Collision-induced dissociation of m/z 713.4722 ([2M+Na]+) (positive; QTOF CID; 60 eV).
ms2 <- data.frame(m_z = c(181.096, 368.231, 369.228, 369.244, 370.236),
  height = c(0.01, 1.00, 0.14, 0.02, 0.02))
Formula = C20H31N3O2
Fragments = 368.231 C20H31N3NaO2+
Smiles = COC1CC(C(=O)NC2CCN(Cc3ccccc3C)CC2)N(C)C1
Name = (2S,4S)-4-methoxy-1-methyl-N-{1-[(2-methylphenyl)methyl]piperidin-4-yl}pyrrolidine-2-carboxamide
